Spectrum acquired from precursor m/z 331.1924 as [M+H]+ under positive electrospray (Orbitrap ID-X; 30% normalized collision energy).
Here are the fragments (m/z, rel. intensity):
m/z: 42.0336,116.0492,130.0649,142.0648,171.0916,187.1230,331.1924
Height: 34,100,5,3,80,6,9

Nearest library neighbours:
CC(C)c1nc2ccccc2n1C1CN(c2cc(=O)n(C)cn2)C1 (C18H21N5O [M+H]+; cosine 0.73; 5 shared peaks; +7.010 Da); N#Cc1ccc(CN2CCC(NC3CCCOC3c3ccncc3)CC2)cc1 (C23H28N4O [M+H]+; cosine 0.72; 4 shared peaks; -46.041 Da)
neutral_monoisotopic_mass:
330.1844
Formulas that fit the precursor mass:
C21H22N4 (+2.0 ppm), C13H23F5N4 (+2.5 ppm), C11H20F2N10 (+3.3 ppm), C15H29F3O2S (+3.3 ppm); 15 CHNOPSFCl formulas within 5 ppm
What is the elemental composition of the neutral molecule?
C21H22N4
Major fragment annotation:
171.0916 C11H11N2+; 116.0492 C8H6N+; 42.0336 C2H4N+
What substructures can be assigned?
tertiary amine; nitrile; benzene ring; imidazole
Which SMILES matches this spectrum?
CC(C)c1nc2ccccc2n1C1CN(Cc2cccc(C#N)c2)C1
